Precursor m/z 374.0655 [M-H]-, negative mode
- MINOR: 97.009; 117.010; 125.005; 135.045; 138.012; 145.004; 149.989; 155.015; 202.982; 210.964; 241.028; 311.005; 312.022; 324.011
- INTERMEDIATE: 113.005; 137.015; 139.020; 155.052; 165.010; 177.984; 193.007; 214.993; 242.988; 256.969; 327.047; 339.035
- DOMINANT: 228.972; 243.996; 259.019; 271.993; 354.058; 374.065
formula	C14H18FN3O4S2
fragments	354.058 C14H16N3O4S2-; 339.035 C13H13N3O4S2-; 327.047 C13H15N2O4S2-
neutral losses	FH (hydrogen fluoride) to 354.058
smiles	COc1cc(F)c(S(=O)(=O)Nc2nnc(CC(C)C)s2)cc1OC
instrument	Bruker timsTOF Pro 2
collision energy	20/40/60 eV combined
ccs	185.4
